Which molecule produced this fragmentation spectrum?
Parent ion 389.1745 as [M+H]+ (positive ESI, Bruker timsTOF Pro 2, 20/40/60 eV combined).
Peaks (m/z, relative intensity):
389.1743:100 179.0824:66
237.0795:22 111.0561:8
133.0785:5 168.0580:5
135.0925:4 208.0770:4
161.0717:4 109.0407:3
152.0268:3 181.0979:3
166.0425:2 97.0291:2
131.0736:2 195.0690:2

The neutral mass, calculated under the [M+H]+ assumption, is 389.1745 - 1.0073 = 388.1672 Da.
10 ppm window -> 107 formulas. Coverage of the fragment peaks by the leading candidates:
C13H25ClN10S -0.2 ppm, 100%
C20H25ClN4O2 +1.6 ppm, 100%
C19H25N4O3P +2.1 ppm, 100%
C18H24N6O2S -2.4 ppm, 100%
Although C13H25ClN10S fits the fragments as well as C20H25ClN4O2 does, the formula is C20H25ClN4O2 (+1.6 ppm, RDBE 10).
Sub-formulas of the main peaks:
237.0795 C12H14ClN2O+, loss of C8H12N2O
179.0824 C9H11N2O2+, loss of C11H15ClN2
168.0580 C9H11ClN+, loss of C11H15N3O2
135.0925 C8H11N2+, loss of C12H15ClN2O2
111.0561 C5H7N2O+, loss of C15H19ClN2O
Best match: Cc1ccc(Cl)cc1N1CCN(C(=O)C2CCOC2c2nccn2C)CC1 [C20H25ClN4O2]
